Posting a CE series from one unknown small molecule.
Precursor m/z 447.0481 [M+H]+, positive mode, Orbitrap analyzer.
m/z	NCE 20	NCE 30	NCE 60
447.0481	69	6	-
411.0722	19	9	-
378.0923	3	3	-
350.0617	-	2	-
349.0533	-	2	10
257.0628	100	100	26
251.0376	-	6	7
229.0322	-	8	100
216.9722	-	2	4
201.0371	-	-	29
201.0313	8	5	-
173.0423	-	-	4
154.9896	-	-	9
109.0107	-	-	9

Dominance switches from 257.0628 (C15H13O2S+) to 229.0322 (C13H9O2S+) across the collision energy range.
Q: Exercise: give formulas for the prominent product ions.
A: 411.0722 C22H19O4S2+, 257.0628 C15H13O2S+, 229.0322 C13H9O2S+, 201.0371 C12H9OS+
Q: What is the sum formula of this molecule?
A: C22H19ClO4S2
Q: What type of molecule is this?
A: Benzenesulfonyl compounds
Q: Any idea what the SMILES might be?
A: CS(=O)(=O)c1ccc(C(=O)C2=C(Sc3ccccc3)C3CCC(C3)C2=O)c(Cl)c1
Q: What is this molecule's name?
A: Benzobicyclon
